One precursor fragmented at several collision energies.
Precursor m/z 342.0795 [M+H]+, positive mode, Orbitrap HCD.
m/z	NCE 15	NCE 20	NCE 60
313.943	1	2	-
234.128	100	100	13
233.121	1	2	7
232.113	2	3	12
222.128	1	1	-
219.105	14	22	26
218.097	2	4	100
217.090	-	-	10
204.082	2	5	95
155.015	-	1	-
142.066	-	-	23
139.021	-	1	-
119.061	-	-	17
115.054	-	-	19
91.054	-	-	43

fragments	142.066 C10H8N+; 115.054 C9H7+; 91.054 C7H7+
formula	C18H15NO4S
smiles	C#CC1OC(=O)N(S(=O)(=O)c2ccc(C)cc2)c2cccc(C)c21
